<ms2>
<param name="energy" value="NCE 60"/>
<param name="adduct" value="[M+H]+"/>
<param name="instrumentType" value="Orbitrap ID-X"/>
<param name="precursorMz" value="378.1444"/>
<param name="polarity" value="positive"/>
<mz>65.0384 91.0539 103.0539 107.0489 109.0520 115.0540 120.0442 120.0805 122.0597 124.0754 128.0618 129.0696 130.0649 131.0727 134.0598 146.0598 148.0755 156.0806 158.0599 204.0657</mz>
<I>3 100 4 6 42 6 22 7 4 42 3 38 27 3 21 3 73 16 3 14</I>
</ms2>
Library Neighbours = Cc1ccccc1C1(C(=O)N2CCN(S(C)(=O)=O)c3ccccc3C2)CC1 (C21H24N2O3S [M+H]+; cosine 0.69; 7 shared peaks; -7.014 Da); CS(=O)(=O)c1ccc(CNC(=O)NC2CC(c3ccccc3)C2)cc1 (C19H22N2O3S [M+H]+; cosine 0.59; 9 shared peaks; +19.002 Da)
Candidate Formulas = C13H20F5N3O4 (-0.7 ppm), C21H19N3O4 (-1.1 ppm), C13H24Cl2F3N5 (+2.8 ppm), C14H25ClN5O3P (-3.3 ppm); 52 CHNOPSFCl formulas within 5 ppm
Formula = C21H19N3O4
Class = Carboxylic acids and derivatives / Amino acids, peptides, and analogues
Smiles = CN1C(=O)C(NC(=O)c2cc(Cc3ccccc3)on2)COc2ccccc21
